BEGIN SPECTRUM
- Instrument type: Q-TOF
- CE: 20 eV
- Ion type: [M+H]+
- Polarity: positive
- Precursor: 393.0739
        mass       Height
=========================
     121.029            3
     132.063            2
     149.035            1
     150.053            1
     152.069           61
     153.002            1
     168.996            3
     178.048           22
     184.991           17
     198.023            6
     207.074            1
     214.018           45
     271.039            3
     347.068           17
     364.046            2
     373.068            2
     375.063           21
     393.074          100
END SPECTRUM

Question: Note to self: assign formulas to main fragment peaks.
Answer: 375.063 C15H14F3N2O4S+; 347.068 C14H14F3N2O3S+; 178.048 C7H7F3NO+; 152.069 C6H9F3N+
Question: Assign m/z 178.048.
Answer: C7H7F3NO+
Question: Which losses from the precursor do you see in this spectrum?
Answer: H2O (water) to 375.063; CH2O2 (formic acid (or H2O + CO)) to 347.068
Question: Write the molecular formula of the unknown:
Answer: C15H15F3N2O5S
Question: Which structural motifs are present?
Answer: carboxylic acid; amide; sulfonamide; benzene ring; trifluoromethyl
Question: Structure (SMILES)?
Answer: O=C(O)c1ccc(S(=O)(=O)NCC(=O)N2CC=C(C(F)(F)F)CC2)cc1
Question: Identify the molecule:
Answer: 4-({2-oxo-2-[4-(trifluoromethyl)-1,2,3,6-tetrahydropyridin-1-yl]ethyl}sulfamoyl)benzoic acid
